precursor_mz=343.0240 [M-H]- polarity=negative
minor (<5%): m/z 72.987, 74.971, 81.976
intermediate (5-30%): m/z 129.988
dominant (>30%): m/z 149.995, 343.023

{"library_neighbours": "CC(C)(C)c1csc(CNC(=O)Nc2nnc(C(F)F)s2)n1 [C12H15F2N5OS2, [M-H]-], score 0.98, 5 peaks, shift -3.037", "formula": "C13H11ClF2N4OS", "fragments": "149.995 C3H2F2N3S-, 129.988 C3HFN3S-", "smiles": "O=C(Nc1nnc(C(F)F)s1)NC1CCc2cc(Cl)ccc21", "instrument": "Bruker timsTOF Pro 2", "collision_energy": "stepped 20/40/60 eV", "ccs": "178.4"}
